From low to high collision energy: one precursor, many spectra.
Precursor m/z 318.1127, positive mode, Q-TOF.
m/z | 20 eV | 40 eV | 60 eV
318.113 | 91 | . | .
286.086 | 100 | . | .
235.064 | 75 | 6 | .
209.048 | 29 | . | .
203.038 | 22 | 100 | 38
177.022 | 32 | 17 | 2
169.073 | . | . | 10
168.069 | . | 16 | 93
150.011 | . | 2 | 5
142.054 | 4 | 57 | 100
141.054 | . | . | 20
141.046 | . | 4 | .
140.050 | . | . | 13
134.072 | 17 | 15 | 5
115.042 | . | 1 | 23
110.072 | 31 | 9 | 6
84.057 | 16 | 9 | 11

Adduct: [M+H]+
Formula: C15H16ClN5O
Smiles: COC1CC(c2nc(C)n[nH]2)N(c2ccc(C#N)c(Cl)c2)C1
Name: 2-chloro-4-[(2S,4R)-4-methoxy-2-(3-methyl-1H-1,2,4-triazol-5-yl)pyrrolidin-1-yl]benzonitrile
